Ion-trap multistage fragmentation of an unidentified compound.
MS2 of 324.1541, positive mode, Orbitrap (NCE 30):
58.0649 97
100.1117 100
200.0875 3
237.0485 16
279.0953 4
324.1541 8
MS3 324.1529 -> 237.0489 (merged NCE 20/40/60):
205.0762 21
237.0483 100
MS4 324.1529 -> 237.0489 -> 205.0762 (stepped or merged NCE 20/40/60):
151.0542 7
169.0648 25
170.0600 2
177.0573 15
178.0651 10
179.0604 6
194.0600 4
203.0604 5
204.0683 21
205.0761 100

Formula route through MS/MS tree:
C19H22N3S+ -(C5H13N)-> C14H9N2S+ -(S)-> C14H9N2+
ADDUCT: [M+H]+
FORMULA: C19H21N3S
CLASS: Phenothiazines
SMILES: CC(CN(C)C)CN1c2ccccc2Sc2ccc(C#N)cc21
NAME: Cyamemazine
